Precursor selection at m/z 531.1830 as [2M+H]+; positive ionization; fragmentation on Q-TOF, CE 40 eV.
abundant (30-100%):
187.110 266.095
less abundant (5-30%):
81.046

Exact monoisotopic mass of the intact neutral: 265.0885. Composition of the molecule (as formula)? C12H15N3O2S. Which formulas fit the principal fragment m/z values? 266.095 C12H16N3O2S+; 81.046 C4H5N2+. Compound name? 3-methanesulfonyl-4-methyl-N-[(1H-pyrazol-3-yl)methyl]aniline. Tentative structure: Cc1ccc(NCc2cc[nH]n2)cc1S(C)(=O)=O.
